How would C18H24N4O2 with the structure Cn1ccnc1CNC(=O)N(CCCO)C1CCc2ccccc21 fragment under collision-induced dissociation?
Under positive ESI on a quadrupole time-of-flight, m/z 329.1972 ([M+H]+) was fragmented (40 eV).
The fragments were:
Mass|Abund|label
76.077|41|C3H10NO+
91.055|30|C7H7+
95.061|1000|C5H7N2+
112.087|67|C5H10N3+
115.055|84|C9H7+
117.070|840|C9H9+
138.067|482|C6H8N3O+
CCS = 180.1
